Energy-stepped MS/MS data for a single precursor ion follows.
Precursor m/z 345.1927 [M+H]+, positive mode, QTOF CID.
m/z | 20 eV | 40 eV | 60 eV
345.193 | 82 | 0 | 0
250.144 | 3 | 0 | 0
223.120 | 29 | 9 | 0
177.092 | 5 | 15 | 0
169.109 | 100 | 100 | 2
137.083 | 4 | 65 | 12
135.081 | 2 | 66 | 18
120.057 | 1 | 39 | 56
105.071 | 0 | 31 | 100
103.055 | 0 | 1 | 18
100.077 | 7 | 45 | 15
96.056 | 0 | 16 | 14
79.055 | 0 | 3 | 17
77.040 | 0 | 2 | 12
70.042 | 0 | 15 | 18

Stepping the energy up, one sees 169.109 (C7H13N4O+) lose its lead to 105.071 (C8H9+).
What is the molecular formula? C18H24N4O3
Translate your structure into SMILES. O=C(CCOc1ccc(C)cc1C)N1CC(OC)CC1c1ncn[nH]1
What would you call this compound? 3-(2,4-dimethylphenoxy)-1-[(2S,4R)-4-methoxy-2-(1H-1,2,4-triazol-5-yl)pyrrolidin-1-yl]propan-1-one
